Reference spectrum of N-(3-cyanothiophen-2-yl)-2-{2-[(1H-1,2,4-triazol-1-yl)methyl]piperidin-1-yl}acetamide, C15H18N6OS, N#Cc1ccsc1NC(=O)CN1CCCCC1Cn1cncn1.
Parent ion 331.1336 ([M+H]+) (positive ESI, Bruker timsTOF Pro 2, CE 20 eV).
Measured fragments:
mass = 110.0971 139.1003 179.1298 262.1017 331.1344
Height = 4 5 39 100 13
assignment = [C7H12N+] - [C9H15N4+] [C13H16N3OS+] [C15H19N6OS+]
Ion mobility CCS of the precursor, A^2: 174.6
